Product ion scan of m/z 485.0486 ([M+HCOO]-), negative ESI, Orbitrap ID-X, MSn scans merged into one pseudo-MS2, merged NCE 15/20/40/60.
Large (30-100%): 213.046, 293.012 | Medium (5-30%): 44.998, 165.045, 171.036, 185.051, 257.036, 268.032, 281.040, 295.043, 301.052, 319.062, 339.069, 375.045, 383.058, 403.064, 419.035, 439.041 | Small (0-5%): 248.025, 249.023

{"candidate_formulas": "C15H21ClF4O4S2 (-0.4 ppm), C21H16N2O5S2 (+0.8 ppm), C18H12ClF3N4O4 (+1.1 ppm), C11H14F2N8O5S2 (+1.7 ppm), C12H19ClF6O6S (+2.0 ppm); 180 CHNOPSFCl formulas within 5 ppm", "formula": "C18H12ClF3N4O4", "precursor_ion": "C19H13ClF3N4O6-", "fragments": "439.041 C18H11ClF3N4O4-, 419.035 C18H10ClF2N4O4-, 403.064 C18H10F3N4O4-, 383.058 C18H9F2N4O4-, 44.998 CHO2-", "rdbe": "13", "smiles": "Nc1nc(-n2cc(C(=O)O)c(=O)c3cc(F)c(N4CC(O)C4)c(Cl)c32)c(F)cc1F", "name": "Delafloxacin"}
